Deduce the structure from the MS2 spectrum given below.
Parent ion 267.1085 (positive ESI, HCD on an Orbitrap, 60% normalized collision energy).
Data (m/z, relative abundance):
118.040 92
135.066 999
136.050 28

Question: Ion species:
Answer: [M+H]+
Question: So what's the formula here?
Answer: C11H14N4O4
Question: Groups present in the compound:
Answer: alcohol, aniline nitrogen, pyrimidine
Question: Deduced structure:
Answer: Nc1ncnc2c1ccn2C1OC(CO)C(O)C1O
Question: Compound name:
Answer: tubercidin
Question: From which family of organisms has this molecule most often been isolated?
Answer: Streptomycetaceae
